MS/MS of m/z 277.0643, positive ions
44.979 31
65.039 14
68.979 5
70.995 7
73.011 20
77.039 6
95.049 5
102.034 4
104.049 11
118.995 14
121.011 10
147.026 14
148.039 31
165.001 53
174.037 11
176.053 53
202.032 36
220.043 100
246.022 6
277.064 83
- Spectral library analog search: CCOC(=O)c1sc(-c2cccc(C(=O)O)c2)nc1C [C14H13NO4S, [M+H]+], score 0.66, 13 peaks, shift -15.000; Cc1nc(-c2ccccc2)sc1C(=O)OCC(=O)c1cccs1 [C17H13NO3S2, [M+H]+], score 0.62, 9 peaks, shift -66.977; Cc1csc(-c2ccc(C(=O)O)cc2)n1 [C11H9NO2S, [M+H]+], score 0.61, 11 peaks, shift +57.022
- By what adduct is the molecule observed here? [M+H]+
- Formula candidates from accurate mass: C11H6F2N6O (-0.3 ppm), C13H12N2O3S (+0.6 ppm), C8H19Cl2N2O2P (+3.3 ppm); 24 CHNOPSFCl formulas within 5 ppm
- What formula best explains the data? C13H12N2O3S
- Precursor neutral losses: CH5N (methylamine) to 246.022
- Anyone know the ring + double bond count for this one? 9
- Proposed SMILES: CNC(=O)c1sc(-c2cccc(C(=O)O)c2)nc1C
- MS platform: Orbitrap ID-X, MSn scans merged into one pseudo-MS2
- Which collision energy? stepped or merged NCE 20/40/45/60
